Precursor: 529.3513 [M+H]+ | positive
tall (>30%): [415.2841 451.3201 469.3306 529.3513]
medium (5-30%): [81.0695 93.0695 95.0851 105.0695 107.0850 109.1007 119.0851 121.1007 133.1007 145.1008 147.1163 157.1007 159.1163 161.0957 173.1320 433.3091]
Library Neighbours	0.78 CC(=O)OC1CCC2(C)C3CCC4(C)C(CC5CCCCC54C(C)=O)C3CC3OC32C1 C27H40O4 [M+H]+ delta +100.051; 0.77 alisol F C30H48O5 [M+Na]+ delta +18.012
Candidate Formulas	C21H41F5N10 (+0.8 ppm), C20H49ClN10O2S (-1.7 ppm), C32H48O6 (-2.0 ppm); 62 CHNOPSFCl formulas within 5 ppm
Formula	C32H48O6
Groups	ester, ketone, alcohol, epoxide, steroid-type tetracycle
Name	Alisol C monoacetate
Smiles	CC(=O)OC(CC(C)C1=C2CC(O)C3C4(C)CCC(=O)C(C)(C)C4CCC3(C)C2(C)CC1=O)C1OC1(C)C
Main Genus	Alisma
Instrument	Orbitrap ID-X
Collision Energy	merged NCE 20/30/60
